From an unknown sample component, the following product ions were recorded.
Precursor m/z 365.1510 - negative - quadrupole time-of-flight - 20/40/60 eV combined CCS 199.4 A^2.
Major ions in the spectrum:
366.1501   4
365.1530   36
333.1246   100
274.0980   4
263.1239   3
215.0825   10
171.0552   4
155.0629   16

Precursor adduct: [M-H]-. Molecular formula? C21H22N2O4. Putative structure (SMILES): COC(=O)C(Cc1ccccc1)NC(=O)c1ccc2c(c1)CCN2C(C)=O.
